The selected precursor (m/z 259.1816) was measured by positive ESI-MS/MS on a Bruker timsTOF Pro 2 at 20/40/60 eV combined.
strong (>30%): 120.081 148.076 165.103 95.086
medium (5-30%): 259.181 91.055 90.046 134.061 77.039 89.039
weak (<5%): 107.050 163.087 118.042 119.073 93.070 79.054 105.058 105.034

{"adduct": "[M+H]+", "precursor_ion": "C16H23N2O+", "fragments": "165.103 C9H13N2O+, 148.076 C9H10NO+, 120.081 C8H10N+, 95.086 C7H11+, 91.055 C7H7+", "diagnostic_ions": "91.055 = benzyl/tropylium, 77.039 = phenyl", "formula": "C16H22N2O", "rdbe": "7", "groups": "amide; secondary amine; benzene ring", "smiles": "CNC(=O)c1ccc(CNC23CCCCC2C3)cc1"}
